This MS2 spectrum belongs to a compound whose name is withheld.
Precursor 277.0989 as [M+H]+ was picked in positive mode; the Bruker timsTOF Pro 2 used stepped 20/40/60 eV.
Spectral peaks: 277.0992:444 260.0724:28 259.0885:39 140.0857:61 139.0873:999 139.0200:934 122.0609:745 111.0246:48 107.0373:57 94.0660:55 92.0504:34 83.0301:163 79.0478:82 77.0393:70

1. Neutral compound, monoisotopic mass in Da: 276.0910
2. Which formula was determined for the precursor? C14H14FN2O3+
3. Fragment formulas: 139.0200 C7H4FO2+, 111.0246 C6H4FO+, 83.0301 C5H4F+
4. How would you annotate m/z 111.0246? C6H4FO+
5. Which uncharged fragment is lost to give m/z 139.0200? C7H10N2O
6. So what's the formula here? C14H13FN2O3
7. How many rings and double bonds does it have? 9
8. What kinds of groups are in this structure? amide; phenol; methoxy; benzene ring; pyridine; aryl fluoride
9. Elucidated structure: COc1cccc(CNC(=O)c2c(O)cccc2F)n1
